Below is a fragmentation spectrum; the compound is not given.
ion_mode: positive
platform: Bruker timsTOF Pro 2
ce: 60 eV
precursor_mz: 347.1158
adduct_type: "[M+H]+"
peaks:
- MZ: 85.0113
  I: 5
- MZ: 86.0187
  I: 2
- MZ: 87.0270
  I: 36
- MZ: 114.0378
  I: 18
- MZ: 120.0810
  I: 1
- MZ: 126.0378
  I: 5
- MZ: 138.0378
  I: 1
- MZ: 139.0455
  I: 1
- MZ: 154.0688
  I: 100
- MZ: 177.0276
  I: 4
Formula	C14H17F3N4OS
Name	N-[2-(4,5-dimethyl-1,3-thiazol-2-yl)propan-2-yl]-1-methyl-5-(trifluoromethyl)-1H-pyrazole-3-carboxamide
Smiles	Cc1nc(C(C)(C)NC(=O)c2cc(C(F)(F)F)n(C)n2)sc1C
